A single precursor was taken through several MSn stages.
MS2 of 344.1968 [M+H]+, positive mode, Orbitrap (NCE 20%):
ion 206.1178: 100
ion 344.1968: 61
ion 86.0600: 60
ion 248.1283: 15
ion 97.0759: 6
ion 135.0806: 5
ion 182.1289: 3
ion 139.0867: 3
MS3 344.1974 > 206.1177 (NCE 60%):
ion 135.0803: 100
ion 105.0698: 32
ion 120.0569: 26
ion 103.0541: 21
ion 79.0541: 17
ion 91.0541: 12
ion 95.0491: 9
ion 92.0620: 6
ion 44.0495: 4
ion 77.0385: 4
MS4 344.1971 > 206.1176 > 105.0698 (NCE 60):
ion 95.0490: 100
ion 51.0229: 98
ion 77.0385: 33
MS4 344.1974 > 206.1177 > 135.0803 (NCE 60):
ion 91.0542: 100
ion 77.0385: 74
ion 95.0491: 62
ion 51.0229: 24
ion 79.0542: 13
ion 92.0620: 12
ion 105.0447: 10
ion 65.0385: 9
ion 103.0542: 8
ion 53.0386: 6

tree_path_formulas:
C19H26N3O3+ -(C7H10N2O)-> C12H16NO2+ -(C4H7NO2)-> C8H9+
C19H26N3O3+ -(C7H10N2O)-> C12H16NO2+ -(C3H5NO)-> C9H11O+
{"formula": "C19H25N3O3", "smiles": "c1(C)ccc(CC(=O)N2CCOCC2c2c(C)n[nH]c2C)cc1OC"}
